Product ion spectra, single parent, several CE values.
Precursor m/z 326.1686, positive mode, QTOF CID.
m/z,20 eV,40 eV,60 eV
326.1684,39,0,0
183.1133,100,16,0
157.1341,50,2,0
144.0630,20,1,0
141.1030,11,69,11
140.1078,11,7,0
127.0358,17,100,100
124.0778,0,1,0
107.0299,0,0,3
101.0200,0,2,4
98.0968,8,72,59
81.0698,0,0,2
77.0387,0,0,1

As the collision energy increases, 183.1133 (C9H15N2O2+) gives way to 127.0358 (C7H5F2+) as the dominant ion.
{"adduct": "[M+H]+", "formula": "C16H21F2N3O2", "smiles": "CC(=O)N1CCC(CNC(=O)NCc2cc(F)ccc2F)CC1"}
